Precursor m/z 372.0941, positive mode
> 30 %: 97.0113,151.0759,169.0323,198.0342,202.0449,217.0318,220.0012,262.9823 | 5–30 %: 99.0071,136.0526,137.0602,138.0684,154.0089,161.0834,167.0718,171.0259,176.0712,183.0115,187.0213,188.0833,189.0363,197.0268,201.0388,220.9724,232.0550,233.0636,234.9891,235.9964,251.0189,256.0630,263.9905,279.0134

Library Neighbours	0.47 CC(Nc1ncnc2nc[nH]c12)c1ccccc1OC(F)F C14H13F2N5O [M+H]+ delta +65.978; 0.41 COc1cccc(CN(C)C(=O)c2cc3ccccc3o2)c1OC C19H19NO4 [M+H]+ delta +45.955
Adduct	[M+H]+
Candidate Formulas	C17H17N5OS2 (-1.7 ppm), C16H21NO5S2 (+1.9 ppm), C16H13F4N3O3 (-6.7 ppm); 127 CHNOPSFCl formulas within 10 ppm
Formula	C16H21NO5S2
Fragments	279.0134 C13H11O3S2+; 262.9823 C12H7O3S2+; 256.0630 C11H14NO4S+; 183.0115 C8H7O3S+; 154.0089 C7H6O2S+; 138.0684 C8H10O2+; 136.0526 C8H8O2+; 97.0113 C5H5S+
Groups	methoxy; sulfonamide; benzene ring; thiophene
Smiles	S(=O)(=O)(c1ccc(OC)c(OC)c1)N(CCOC)Cc1cccs1
Instrument	Bruker timsTOF Pro 2
Collision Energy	40 eV
Ccs	177.1
